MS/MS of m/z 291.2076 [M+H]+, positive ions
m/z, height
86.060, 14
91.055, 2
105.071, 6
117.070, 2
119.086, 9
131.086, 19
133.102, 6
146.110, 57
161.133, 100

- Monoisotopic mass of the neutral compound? 290.1994
- Identify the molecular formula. C17H26N2O2
- Precursor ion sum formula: C17H27N2O2+
- Major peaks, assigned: 161.133 C12H17+; 146.110 C11H14+; 131.086 C10H11+
- Neutral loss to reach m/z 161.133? C5H10N2O2
- Diagnostic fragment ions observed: 91.055 = benzyl/tropylium
- How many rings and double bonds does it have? 6
- Structure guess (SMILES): CC(NC(=O)C1COCCN1)c1ccc(C(C)(C)C)cc1
- Instrument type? Bruker timsTOF Pro 2
- Energy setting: 40 eV
- CCS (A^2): 184.9
